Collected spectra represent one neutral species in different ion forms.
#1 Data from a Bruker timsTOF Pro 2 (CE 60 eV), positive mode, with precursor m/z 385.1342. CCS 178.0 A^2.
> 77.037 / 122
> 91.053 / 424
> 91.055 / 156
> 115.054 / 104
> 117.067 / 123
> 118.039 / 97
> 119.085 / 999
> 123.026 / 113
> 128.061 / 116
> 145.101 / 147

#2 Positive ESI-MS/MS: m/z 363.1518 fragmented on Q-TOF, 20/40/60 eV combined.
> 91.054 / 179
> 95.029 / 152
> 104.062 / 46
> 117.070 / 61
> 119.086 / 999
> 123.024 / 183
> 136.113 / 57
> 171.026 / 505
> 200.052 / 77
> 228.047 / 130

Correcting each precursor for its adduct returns 362.1450 from 385.1342 as [M+Na]+, 362.1445 from 363.1518 as [M+H]+.
Formula: C19H20F2N2O3
Fragments: from the [M+Na]+ precursor, 119.085 C9H11+, 118.039 C6H7NaO+, 115.054 C9H7+
Smiles: CCc1ccc(CNC(=O)CNC(=O)c2ccccc2OC(F)F)cc1
